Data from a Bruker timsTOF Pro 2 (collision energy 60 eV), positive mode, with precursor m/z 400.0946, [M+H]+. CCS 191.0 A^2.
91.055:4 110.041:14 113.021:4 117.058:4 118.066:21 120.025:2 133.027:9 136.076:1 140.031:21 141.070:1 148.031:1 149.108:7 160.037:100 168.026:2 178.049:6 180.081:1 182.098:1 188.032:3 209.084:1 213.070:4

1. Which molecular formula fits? C17H16F3N3O3S
2. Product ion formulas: 160.037 C7H5F3N+
3. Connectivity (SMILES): CNS(=O)(=O)c1ccc2c(c1)N(C(=O)Cc1cccc(C(F)(F)F)n1)CC2
